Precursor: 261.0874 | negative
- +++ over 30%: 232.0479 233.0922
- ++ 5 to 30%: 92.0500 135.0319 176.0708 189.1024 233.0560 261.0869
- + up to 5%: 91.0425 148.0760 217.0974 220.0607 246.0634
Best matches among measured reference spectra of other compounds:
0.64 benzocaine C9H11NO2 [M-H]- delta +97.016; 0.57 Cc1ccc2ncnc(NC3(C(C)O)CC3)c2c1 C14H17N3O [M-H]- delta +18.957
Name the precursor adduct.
[M+HCOO]-
What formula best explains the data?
C12H12N2O2
Interpreted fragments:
189.1024 C11H13N2O-
Can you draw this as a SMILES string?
c1(C(=O)O)cccc(-n2nc(C)cc2C)c1
Name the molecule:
3-(3,5-Dimethyl-1H-pyrazol-1-yl)benzoic acid
Instrument:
Orbitrap ID-X
CE:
NCE 20
